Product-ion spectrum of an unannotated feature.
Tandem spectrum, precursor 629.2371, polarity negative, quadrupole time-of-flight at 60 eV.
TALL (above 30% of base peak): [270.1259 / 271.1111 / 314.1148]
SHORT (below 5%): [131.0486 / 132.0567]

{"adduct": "[2M-H]-", "formula": "C16H17N3O4", "rdbe": "10", "smiles": "CC1(C(=O)Nc2cccc(-c3noc(=O)[nH]3)c2)CC2CCC1O2"}
